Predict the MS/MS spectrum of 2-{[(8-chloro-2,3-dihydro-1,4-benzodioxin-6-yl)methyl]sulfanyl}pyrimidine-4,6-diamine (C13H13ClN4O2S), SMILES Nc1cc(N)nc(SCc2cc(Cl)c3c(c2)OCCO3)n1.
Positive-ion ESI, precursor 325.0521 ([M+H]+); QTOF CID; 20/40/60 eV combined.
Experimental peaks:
mz=75.0231 int=6 <C6H3+>
mz=91.0544 int=11 <C7H7+>
mz=102.0466 int=2 <C8H6+>
mz=110.9998 int=5 <C6H4Cl+>
mz=138.9950 int=3 <C7H4ClO+>
mz=155.0276 int=9
mz=157.0058 int=20 <C7H6ClO2+>
mz=165.0109 int=6 <C9H6ClO+>
mz=183.0216 int=100
mz=325.0527 int=14 <C13H14ClN4O2S+>
